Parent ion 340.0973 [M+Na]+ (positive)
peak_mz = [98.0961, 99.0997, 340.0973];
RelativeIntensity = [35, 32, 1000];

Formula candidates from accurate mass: C17H19NO3S (-1.5 ppm), C11H18F3NO6 (-1.7 ppm), C11H20N5O2PS (+1.7 ppm), C10H19N7OS2 (-3.7 ppm); 24 CHNOPSFCl formulas within 5 ppm
Assigned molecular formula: C17H19NO3S
What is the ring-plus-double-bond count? 9
Translate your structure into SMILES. O=C(CCS(=O)(=O)c1ccc2ccccc2c1)N1CCCC1
MS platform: Orbitrap ID-X
Collision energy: merged NCE 20/45/60
